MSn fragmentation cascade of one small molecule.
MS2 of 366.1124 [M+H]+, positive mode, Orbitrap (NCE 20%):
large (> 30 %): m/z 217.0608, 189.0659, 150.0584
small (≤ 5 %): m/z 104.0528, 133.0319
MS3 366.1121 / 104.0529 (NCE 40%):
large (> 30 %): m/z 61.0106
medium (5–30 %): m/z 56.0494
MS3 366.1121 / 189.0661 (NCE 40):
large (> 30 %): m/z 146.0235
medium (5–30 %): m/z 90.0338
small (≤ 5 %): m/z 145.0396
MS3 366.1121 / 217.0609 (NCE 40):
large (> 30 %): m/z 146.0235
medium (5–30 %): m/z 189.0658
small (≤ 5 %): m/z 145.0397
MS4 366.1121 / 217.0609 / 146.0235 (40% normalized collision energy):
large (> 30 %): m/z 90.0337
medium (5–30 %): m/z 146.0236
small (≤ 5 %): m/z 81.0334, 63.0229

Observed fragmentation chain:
C16H20N3O5S+, minus C12H10N2O5 gives C4H10NS+
C16H20N3O5S+, minus C6H11NO3S gives C10H9N2O2+
C16H20N3O5S+, minus C5H11NO2S gives C11H9N2O3+, minus C3H5NO gives C8H4NO2+
formula	C16H19N3O5S
class	Carboxylic acids and derivatives
smiles	CSCCC(NC(=O)C(C)n1c(=O)[nH]c2ccccc2c1=O)C(=O)O
name	EiM07-17664
